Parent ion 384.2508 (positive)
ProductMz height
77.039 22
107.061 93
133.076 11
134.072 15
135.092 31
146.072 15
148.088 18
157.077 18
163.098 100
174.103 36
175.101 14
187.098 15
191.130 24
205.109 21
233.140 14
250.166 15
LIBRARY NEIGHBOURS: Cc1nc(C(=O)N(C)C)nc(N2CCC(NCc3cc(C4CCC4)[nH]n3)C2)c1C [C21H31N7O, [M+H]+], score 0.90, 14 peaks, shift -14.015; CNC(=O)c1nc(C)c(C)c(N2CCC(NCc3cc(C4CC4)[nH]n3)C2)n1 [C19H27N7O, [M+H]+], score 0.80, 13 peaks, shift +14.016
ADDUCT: [M+H]+
FORMULA: C20H29N7O
FRAGMENTS: 191.130 C10H15N4+; 174.103 C10H12N3+; 163.098 C8H11N4+; 135.092 C8H11N2+; 107.061 C6H7N2+
GROUPS: amide, secondary amine, pyrrolidine, pyrazole, pyrimidine
SMILES: CNC(=O)c1nc(C)c(C)c(N2CCC(NCc3cc(C4CCC4)[nH]n3)C2)n1
INSTRUMENT: Bruker timsTOF Pro 2
COLLISION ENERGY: 60 eV
CCS: 200.9
